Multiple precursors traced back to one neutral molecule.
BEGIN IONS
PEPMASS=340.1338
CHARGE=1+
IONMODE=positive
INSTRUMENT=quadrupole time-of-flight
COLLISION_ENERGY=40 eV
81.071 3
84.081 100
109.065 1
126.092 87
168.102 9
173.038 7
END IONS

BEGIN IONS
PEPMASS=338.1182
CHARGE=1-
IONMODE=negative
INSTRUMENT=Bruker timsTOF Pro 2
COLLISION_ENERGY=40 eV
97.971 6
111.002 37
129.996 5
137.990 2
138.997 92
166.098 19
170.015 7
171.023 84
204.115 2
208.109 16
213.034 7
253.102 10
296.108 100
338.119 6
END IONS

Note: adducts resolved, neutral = 339.1265 from 340.1338 as [M+H]+; 339.1255 from 338.1182 as [M-H]-.
Proposed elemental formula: C15H21N3O4S. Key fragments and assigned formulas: from the [M+H]+ precursor, 168.102 C9H14NO2+, 126.092 C7H12NO+, 84.081 C5H10N+, 81.071 C6H9+. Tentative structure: C1(CC(=O)Nc2nc(C)c(C(=O)OC)s2)CCCCN1C(C)=O.
